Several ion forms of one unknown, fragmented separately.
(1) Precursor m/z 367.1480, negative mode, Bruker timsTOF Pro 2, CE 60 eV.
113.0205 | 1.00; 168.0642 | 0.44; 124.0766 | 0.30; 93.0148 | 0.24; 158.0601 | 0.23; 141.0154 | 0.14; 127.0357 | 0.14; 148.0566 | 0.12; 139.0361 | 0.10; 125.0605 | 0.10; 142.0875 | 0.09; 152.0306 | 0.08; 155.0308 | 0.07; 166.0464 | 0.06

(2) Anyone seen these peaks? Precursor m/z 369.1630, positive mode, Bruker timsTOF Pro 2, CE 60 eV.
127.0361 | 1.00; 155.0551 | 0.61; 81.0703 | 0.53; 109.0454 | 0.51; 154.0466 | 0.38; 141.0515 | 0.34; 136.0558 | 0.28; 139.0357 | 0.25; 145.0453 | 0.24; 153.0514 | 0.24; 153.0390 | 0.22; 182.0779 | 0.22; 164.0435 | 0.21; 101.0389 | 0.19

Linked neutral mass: 368.1553 from 367.1480 as [M-H]-, 368.1557 from 369.1630 as [M+H]+
Formula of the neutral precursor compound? C18H22F2N2O4
Formula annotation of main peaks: from the [M+H]+ precursor, 155.0551 C8H7F2N+, 154.0466 C8H6F2N+, 127.0361 C7H5F2+, 109.0454 C7H6F+, 81.0703 C6H9+
Which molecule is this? 4-{[2-(3,4-difluorophenyl)morpholine-4-carbonyl]amino}cyclohexane-1-carboxylic acid
Suggested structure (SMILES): O=C(O)C1CCC(NC(=O)N2CCOC(c3ccc(F)c(F)c3)C2)CC1
